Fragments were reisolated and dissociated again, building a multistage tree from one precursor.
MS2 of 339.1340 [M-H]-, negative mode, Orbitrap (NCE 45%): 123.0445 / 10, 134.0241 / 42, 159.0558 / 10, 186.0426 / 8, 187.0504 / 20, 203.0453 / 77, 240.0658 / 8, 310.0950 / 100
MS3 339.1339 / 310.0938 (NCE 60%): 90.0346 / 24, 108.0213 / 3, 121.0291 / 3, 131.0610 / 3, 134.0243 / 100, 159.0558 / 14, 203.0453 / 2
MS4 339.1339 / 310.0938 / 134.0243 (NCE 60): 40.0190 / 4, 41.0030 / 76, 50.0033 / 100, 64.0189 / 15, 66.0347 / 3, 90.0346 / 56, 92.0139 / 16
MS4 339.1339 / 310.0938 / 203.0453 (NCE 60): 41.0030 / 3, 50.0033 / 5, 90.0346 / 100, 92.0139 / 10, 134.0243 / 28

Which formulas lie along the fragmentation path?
C19H19N2O4-, minus C2H5 gives C17H14N2O4-, minus C7H7O gives C10H7N2O3-
- Chemical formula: C19H20N2O4
- Structure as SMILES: CCOc1ccc(-c2n[nH]c(C)c2Oc2cccc(OC)c2)c(O)c1
